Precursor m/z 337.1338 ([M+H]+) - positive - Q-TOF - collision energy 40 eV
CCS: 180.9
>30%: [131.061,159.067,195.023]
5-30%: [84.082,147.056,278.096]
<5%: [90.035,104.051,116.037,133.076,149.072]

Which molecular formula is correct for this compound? C15H20N4O3S. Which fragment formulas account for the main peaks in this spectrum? 278.096 C13H16N3O2S+; 195.023 C8H7N2O2S+; 131.061 C8H7N2+; 84.082 C5H10N+. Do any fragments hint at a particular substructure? 84.082 = tetrahydropyridinium (piperidine type). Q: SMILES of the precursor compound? CNC(=O)C1CCCCN1S(=O)(=O)c1ccc2c(c1)ncn2C.
